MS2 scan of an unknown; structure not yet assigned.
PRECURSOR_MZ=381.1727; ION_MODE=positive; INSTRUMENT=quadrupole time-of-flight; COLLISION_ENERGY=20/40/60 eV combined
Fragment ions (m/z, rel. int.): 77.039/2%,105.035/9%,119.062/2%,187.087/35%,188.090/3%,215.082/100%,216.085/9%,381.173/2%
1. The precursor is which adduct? [M+H]+
2. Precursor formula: C21H22FN4O2+
3. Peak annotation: 215.082 C12H11N2O2+
4. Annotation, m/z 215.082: C12H11N2O2+
5. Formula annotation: C21H21FN4O2
6. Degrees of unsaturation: 13
7. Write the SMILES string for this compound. CN1CCN(C(=O)CCCc2nnc(-c3ccccc3)o2)c2cc(F)ccc21
